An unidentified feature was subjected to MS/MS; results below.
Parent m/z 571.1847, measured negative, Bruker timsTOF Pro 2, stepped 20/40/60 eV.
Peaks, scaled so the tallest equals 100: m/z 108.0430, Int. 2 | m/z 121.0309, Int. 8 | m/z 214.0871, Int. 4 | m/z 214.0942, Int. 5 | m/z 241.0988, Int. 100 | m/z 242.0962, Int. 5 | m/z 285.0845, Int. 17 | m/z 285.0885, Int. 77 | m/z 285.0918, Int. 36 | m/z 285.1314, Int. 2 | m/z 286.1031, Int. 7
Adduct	[2M-H]-
Formula	C15H14N2O4
Smiles	O=C(O)C1(C(=O)NCc2coc(-c3ccccc3)n2)CC1
Name	1-{[(2-phenyl-1,3-oxazol-4-yl)methyl]carbamoyl}cyclopropane-1-carboxylic acid
